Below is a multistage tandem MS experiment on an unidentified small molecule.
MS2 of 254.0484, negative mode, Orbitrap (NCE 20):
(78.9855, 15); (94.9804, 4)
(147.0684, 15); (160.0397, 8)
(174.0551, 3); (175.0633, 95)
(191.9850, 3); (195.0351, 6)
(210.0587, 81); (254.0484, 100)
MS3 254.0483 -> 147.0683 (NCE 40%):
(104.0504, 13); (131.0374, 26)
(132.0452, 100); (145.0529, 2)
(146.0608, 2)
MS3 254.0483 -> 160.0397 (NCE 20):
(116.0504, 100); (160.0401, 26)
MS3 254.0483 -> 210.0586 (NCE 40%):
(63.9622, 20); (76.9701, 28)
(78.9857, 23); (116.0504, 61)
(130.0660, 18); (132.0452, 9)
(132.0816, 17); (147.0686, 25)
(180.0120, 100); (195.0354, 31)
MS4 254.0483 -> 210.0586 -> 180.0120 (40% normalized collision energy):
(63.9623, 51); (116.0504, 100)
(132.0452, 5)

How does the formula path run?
C11H12NO4S- -(C2H3O3S)-> C9H9NO-
C11H12NO4S- -(C2H6O2S)-> C9H6NO2-
C11H12NO4S- -(CO2)-> C10H12NO2S- -(C2H6)-> C8H6NO2S-
{"adduct": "[M-H]-", "formula": "C11H13NO4S", "smiles": "CC1Cc2cc(C(=O)O)ccc2N1S(C)(=O)=O"}
